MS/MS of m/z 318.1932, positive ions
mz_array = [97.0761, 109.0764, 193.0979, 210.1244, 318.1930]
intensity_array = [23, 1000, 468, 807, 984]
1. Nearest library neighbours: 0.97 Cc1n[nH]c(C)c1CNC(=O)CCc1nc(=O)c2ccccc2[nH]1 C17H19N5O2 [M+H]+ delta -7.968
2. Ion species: [M+H]+
3. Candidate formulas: C16H23N5O2 (+2.4 ppm), C13H27ClF3N3 (+4.3 ppm), C11H21F2N9 (-9.1 ppm); 15 CHNOPSFCl formulas within 10 ppm
4. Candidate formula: C16H23N5O2
5. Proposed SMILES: CCc1nc(CNC(=O)c2nn(C)c3c2CC(C)OC3C)c[nH]1
6. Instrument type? Bruker timsTOF Pro 2
7. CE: 20 eV
8. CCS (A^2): 182.8
